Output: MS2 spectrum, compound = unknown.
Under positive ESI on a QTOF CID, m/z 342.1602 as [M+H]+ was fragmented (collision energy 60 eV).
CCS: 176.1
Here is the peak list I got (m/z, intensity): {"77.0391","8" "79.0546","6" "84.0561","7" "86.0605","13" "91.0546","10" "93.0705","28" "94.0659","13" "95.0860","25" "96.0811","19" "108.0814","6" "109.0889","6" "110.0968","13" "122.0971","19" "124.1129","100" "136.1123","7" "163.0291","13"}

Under [M+H]+, neutral M equals 342.1602 - 1.0073 = 341.1529 Da.
How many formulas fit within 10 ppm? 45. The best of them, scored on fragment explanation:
C22H19N3O +0.3 ppm, 100%
C14H20F5N3O +0.8 ppm, 100%
C12H17F2N9O +1.5 ppm, 100%
C9H18F3N9O2 -1.9 ppm, 100%
C14H23N5O3S +2.2 ppm, 100%
The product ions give C14H23N5O3S and C22H19N3O the same support; formula: C14H23N5O3S (+2.2 ppm, RDBE 6).
Observed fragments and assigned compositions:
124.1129 C8H14N+, loss of C6H10N4O3S
122.0971 C8H12N+, loss of C6H12N4O3S
110.0968 C7H12N+, loss of C7H12N4O3S
96.0811 C6H10N+, loss of C8H14N4O3S
95.0860 C7H11+, loss of C7H13N5O3S
94.0659 C6H8N+, loss of C8H16N4O3S
93.0705 C7H9+, loss of C7H15N5O3S
Cleavage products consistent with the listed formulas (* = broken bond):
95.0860 *CC1(*)CCCCC1
93.0705 *CC1(*)CCCCC1
Final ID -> CC(=O)N1CCN(S(=O)(=O)c2cnnn2C)CC12CCCCC2 | C14H23N5O3S
